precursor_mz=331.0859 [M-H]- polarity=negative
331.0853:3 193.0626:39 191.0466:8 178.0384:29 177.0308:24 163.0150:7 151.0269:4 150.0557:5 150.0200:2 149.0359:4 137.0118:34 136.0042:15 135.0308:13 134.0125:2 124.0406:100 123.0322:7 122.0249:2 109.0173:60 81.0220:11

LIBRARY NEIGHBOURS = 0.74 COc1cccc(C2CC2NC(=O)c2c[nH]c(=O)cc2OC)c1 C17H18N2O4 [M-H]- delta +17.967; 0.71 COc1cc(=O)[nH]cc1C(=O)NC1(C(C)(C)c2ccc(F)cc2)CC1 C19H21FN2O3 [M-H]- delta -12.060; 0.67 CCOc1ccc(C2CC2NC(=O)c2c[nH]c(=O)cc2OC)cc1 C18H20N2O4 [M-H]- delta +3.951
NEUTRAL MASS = 332.0928
CANDIDATE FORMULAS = C11H20F3N2O2PS (-1.0 ppm), C17H17ClN2O3 (+1.2 ppm), C12H20ClF3N2OS (-1.6 ppm), C11H17F4N2O3P (+5.7 ppm), C10H11F3N8O2 (-7.6 ppm); 82 CHNOPSFCl formulas within 10 ppm
FORMULA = C17H17ClN2O3
PRECURSOR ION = C17H16ClN2O3-
FRAGMENTS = 193.0626 C9H9N2O3-; 178.0384 C8H6N2O3-; 124.0406 C6H6NO2-
SMILES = C(=O)(NC1CC(c2cccc(Cl)c2)C1)c1c[nH]c(=O)cc1OC
INSTRUMENT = Bruker timsTOF Pro 2
COLLISION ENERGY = 40 eV
CCS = 191.0
